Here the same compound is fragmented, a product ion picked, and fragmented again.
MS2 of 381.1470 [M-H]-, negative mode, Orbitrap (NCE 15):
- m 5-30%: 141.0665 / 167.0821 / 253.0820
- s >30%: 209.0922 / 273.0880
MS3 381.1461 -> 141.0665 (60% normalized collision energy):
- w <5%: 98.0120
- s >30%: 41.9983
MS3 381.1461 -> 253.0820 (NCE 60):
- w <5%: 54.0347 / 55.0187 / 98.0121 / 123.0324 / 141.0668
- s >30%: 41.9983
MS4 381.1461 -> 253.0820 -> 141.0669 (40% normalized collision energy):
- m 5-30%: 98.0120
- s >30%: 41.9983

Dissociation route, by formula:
C18H22FN2O6- -(C12H13FO4)-> C6H9N2O2-
C18H22FN2O6- -(C7H9FO)-> C11H13N2O5- -(C5H4O3)-> C6H9N2O2-
{"formula": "C18H23FN2O6", "smiles": "CC(C)C(NC(=O)OCc1ccccc1)C(=O)NC(CC(=O)O)C(=O)CF"}
